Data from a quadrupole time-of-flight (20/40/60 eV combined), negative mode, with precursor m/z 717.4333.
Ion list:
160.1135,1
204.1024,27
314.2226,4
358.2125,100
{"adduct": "[2M-H]-", "neutral_mass": "359.2209", "formula": "C20H29N3O3", "groups": "carboxylic acid; tertiary amine; urea; benzene ring; piperidine; pyrrolidine", "smiles": "CN1CCCC1CCNC(=O)N1CCC(c2ccccc2C(=O)O)CC1"}
